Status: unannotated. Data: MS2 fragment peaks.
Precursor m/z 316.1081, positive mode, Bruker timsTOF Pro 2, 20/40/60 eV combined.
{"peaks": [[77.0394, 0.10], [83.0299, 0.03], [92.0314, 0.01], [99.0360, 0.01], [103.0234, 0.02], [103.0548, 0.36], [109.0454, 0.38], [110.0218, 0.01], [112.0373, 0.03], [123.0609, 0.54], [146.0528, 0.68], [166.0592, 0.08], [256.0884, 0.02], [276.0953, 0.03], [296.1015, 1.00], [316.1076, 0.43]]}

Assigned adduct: [M+H]+. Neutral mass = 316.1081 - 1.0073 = 315.1008 Da.
Formula: C14H13F4N3O, +4.3 ppm, RDBE 8 (one of 52 candidates at 10 ppm).
Interpreting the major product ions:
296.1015 C14H13F3N3O+, loss of hydrogen fluoride (FH)
146.0528 C5H6F2N3+, loss of C9H8F2O
123.0609 C8H8F+, loss of C6H6F3N3O
109.0454 C7H6F+, loss of C7H8F3N3O; fluorobenzyl
103.0548 C8H7+, loss of C6H7F4N3O
Cleaved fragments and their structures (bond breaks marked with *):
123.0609 *CCc1ccccc1F
109.0454 *Cc1ccccc1F
103.0548 *CCc1ccccc1*
Our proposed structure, Cn1ncc(NC(=O)CCc2ccccc2F)c1C(F)(F)F, matches the formula C14H13F4N3O.
